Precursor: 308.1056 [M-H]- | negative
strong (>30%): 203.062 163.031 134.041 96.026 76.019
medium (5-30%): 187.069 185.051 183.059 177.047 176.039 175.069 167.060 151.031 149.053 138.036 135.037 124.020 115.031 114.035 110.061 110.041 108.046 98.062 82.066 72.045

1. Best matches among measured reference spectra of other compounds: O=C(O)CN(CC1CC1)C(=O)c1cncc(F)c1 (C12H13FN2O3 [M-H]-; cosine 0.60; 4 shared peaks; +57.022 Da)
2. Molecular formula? C14H16FN3O4
3. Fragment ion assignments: 187.069 C11H8FN2-; 163.031 C8H4FN2O-; 149.053 C8H6FN2-; 96.026 C5H3FN-; 76.019 C5H2N-
4. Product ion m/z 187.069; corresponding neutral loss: C3H7NO4
5. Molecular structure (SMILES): CNC(=O)C1CCC(C(=O)O)N(C(=O)c2ccc(F)cn2)C1
6. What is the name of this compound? (2S,5S)-1-(5-fluoropyridine-2-carbonyl)-5-(methylcarbamoyl)piperidine-2-carboxylic acid
7. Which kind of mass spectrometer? Bruker timsTOF Pro 2
8. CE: 60 eV
9. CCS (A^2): 167.7
